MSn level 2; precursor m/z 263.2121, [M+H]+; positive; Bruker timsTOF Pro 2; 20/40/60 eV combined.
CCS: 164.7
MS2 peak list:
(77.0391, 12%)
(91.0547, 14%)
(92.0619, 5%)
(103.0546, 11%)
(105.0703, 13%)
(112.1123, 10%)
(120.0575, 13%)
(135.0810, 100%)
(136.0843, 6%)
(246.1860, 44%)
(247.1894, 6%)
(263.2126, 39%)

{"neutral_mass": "262.2045", "precursor_ion": "C16H27N2O+", "fragments": "246.1860 C16H24NO+, 135.0810 C9H11O+, 120.0575 C8H8O+, 105.0703 C8H9+, 91.0547 C7H7+", "neutral_losses": "H3N (ammonia) to 246.1860", "diagnostic_ions": "91.0547 = benzyl/tropylium, 77.0391 = phenyl", "formula": "C16H26N2O", "rdbe": "5", "groups": "methoxy, primary amine, tertiary amine, benzene ring, piperidine", "smiles": "c1c(CN2CCCCC2C(C)N)ccc(C)c1OC"}
